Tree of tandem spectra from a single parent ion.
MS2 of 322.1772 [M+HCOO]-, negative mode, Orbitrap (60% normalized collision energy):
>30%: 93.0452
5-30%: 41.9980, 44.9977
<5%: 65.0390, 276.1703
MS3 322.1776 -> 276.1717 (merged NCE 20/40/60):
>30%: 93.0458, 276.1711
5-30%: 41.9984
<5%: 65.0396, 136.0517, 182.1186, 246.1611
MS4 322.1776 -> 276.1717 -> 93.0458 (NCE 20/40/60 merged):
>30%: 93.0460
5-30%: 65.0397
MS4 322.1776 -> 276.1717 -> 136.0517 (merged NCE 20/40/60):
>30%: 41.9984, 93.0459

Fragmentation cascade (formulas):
C16H24N3O4- -(CH2O2)-> C15H22N3O2- -(C10H17NO2)-> C5H5N2-
C16H24N3O4- -(CH2O2)-> C15H22N3O2- -(C9H16O)-> C6H6N3O-
1. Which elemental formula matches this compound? C15H23N3O2
2. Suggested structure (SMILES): Cc1nnccc1C(=O)NC1(CO)CCCCCCC1
